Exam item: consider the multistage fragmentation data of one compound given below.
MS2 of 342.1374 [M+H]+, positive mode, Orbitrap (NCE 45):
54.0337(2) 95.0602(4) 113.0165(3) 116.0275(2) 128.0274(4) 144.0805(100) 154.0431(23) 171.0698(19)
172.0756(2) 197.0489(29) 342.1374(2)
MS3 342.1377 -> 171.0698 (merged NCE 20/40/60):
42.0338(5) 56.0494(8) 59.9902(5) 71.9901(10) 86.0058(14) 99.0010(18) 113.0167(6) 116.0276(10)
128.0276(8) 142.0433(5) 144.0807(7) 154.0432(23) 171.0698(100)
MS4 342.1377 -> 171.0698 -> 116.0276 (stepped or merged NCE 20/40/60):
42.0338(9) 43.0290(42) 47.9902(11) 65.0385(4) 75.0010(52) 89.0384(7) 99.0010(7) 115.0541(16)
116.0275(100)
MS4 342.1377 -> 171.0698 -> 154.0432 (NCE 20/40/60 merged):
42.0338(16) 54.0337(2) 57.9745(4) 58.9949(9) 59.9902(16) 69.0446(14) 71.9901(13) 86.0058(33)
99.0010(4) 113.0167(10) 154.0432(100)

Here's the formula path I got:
C17H20N5OS+ -(C11H9NO)-> C6H11N4S+ -(C3H5N)-> C3H6N3S+
C17H20N5OS+ -(C11H9NO)-> C6H11N4S+ -(H3N)-> C6H8N3S+
- Determine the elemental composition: C17H19N5OS
- Canonical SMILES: Cc1nnc(N2CC(NC(=O)Cc3cn(C)c4ccccc34)C2)s1
